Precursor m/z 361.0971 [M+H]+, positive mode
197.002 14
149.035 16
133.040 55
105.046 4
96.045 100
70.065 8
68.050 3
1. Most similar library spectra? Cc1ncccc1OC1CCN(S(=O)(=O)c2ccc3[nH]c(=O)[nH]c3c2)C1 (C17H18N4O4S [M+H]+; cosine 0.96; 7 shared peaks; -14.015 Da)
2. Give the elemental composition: C16H16N4O4S
3. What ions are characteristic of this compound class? 70.065 = pyrrolinium (proline/pyrrolidine immonium)
4. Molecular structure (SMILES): O=c1[nH]c2ccc(S(=O)(=O)N3CCC(Oc4cccnc4)C3)cc2[nH]1
5. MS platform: Bruker timsTOF Pro 2
6. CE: 40 eV
7. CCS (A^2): 185.4
